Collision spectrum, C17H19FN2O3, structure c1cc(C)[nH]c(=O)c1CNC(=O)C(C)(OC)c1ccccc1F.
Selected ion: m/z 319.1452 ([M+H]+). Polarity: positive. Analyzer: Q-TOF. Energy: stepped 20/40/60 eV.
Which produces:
strong (>30%): 122.0606
medium (5-30%): 94.0657 [C6H8N+] 287.1195 [C16H16FN2O2+]
weak (<5%): 78.0345 121.0454 [C8H6F+] 138.0718 [C8H9FN+] 267.1132 [C16H15N2O2+]
CCS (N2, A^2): 172.5
